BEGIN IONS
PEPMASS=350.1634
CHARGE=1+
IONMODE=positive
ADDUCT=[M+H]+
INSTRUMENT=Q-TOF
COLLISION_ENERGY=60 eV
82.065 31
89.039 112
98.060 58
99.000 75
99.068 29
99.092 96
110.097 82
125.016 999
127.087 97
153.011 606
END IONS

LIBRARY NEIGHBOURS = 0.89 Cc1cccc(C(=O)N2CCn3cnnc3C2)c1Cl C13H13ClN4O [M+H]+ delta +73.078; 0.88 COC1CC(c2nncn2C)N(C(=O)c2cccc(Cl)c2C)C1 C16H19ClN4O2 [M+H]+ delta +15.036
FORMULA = C18H24ClN3O2
FRAGMENTS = 153.011 C8H6ClO+, 125.016 C7H6Cl+, 89.039 C7H5+
DIAGNOSTIC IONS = 125.016 = chlorobenzyl
NAME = 3-chloro-2-methyl-N-[1-(1-methyl-2-oxopyrrolidin-3-yl)piperidin-4-yl]benzamide
SMILES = Cc1c(Cl)cccc1C(=O)NC1CCN(C2CCN(C)C2=O)CC1
